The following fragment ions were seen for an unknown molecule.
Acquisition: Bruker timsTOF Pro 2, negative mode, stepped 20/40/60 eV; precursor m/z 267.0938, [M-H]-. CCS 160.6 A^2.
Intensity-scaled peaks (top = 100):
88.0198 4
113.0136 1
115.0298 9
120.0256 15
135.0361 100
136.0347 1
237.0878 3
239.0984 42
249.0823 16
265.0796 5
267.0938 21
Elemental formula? C16H13FN2O. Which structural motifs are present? alcohol; aniline nitrogen; nitrile; benzene ring; aryl fluoride. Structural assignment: c12ccccc1C(Nc1ccc(F)cc1C#N)C(O)C2.
